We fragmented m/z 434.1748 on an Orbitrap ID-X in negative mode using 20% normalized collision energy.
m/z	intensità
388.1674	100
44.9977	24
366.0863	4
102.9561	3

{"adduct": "[M+HCOO]-", "formula": "C21H20FN7", "name": "ilginatinib", "smiles": "CC(Nc1cc(-c2cnn(C)c2)cc(Nc2cnccn2)n1)c1ccc(F)cc1"}
